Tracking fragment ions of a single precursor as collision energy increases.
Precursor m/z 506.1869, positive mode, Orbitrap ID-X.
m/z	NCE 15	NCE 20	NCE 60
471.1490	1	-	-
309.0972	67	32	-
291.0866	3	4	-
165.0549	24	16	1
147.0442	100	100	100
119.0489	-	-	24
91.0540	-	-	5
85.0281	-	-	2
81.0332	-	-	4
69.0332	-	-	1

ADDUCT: [M+NH4]+
FORMULA: C21H28O13
SMILES: O=C(C=Cc1ccc(O)cc1)OCC1OC(O)C(OC2OC(CO)C(O)C(O)C2O)C(O)C1O
